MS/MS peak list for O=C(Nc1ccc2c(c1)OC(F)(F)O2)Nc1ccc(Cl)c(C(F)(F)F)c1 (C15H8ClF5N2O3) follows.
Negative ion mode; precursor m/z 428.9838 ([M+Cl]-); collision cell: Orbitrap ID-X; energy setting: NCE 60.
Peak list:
193.9981 | 100; 106.0294 | 13; 172.0211 | 5; 78.0345 | 4; 132.0087 | 2
